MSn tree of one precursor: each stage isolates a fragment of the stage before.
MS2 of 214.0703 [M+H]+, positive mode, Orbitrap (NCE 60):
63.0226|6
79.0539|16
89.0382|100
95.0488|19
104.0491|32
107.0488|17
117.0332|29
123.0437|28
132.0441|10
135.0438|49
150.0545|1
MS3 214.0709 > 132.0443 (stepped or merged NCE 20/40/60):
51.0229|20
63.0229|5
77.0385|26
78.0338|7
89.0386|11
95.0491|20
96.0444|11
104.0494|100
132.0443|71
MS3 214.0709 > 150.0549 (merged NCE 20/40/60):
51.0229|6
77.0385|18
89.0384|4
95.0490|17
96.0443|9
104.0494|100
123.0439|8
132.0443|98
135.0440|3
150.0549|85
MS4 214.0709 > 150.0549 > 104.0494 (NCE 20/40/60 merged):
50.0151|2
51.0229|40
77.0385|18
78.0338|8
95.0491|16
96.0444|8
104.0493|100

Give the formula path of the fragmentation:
C9H12NO5+ -(CH6O4)-> C8H6NO+
C9H12NO5+ -(CH4O3)-> C8H8NO2+ -(CH2O2)-> C7H6N+
Formula: C9H11NO5
Class: Amino acids, peptides, and analogues
Smiles: c1cc(O)c(O)cc1C(O)C(N)C(=O)O
Name: droxidopa
